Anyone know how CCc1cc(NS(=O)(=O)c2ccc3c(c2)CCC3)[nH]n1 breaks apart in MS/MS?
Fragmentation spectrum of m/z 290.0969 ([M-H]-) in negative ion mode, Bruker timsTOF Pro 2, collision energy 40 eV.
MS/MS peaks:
Ion m/z: 63.9628; 117.0714; 133.0660; 181.0333; 290.0963
INTENSITY: 12; 38; 10; 100; 3
